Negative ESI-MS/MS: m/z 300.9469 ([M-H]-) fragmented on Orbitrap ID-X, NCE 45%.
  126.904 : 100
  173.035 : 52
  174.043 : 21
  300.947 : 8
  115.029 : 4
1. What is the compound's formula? C9H7IN2O2
2. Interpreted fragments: 174.043 C9H6N2O2-; 173.035 C9H5N2O2-; 126.904 I-; 115.029 C7H3N2-
3. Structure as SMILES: COC(=O)c1ccc2n[nH]c(I)c2c1
